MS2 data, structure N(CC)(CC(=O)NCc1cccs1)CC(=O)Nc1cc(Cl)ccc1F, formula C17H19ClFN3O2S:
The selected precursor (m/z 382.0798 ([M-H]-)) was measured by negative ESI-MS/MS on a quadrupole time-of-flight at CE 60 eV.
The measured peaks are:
                   MZ    relative abundance
-------------------------------------------
              82.9955                     9
             111.0202                    14
             111.0556                     3
             144.0025                   100
             151.9919                    10
             166.0042                     2
CCS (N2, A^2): 185.9
